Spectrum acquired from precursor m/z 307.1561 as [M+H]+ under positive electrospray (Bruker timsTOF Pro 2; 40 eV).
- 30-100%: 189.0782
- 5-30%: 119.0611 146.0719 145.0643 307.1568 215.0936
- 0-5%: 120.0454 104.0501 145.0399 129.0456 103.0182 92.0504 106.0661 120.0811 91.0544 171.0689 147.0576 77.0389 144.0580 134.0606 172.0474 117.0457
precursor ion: C18H19N4O+
diagnostic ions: 91.0544 = benzyl/tropylium
formula: C18H18N4O
rdbe: 12
smiles: Cc1ccccc1C(C)NC(=O)c1ccc(-n2cncn2)cc1
